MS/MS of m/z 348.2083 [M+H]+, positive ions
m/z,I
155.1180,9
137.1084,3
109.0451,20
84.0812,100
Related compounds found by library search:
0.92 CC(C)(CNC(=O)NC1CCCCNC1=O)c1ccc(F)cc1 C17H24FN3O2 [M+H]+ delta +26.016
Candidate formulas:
C19H26FN3O2 (+0.3 ppm), C9H24F3N9O2 (+1.5 ppm), C19H29N3OS (-6.1 ppm); 26 CHNOPSFCl formulas within 10 ppm
Top-ranked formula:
C19H26FN3O2
Key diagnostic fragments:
109.0451 = fluorobenzyl
Tentative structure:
CCC(Cc1ccc(F)cc1)NC(=O)NC1CCN(C2CCC2)C1=O
MS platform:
Bruker timsTOF Pro 2
Energy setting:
60 eV
CCS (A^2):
179.0
